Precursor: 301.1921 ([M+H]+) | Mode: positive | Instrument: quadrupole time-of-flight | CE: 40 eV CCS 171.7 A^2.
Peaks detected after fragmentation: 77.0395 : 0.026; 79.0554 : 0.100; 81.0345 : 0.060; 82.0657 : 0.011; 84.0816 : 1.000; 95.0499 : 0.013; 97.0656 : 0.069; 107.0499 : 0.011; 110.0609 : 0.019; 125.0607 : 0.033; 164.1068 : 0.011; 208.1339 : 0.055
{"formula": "C18H24N2O2", "smiles": "O=C(C1CC2CCC1O2)N1CCCC(Nc2ccccc2)C1"}
